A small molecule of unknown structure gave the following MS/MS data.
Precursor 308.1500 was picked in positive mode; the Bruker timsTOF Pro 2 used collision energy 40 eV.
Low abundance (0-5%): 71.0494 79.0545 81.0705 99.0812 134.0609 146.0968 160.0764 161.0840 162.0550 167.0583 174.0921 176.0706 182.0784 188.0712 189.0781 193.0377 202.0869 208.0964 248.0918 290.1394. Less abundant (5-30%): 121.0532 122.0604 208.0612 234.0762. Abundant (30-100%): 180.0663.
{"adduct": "[M+H]+", "fragments": "234.0762 C12H12NO4+, 208.0612 C10H10NO4+, 180.0663 C9H10NO3+, 122.0604 C7H8NO+, 121.0532 C7H7NO+", "formula": "C16H21NO5", "rdbe": "7", "groups": "carboxylic acid; amide; benzene ring", "smiles": "CC1OCCCC1C(=O)N(C)c1ccc(OCC(=O)O)cc1", "name": "2-[4-(N-methyl-2-methyloxane-3-amido)phenoxy]acetic acid"}
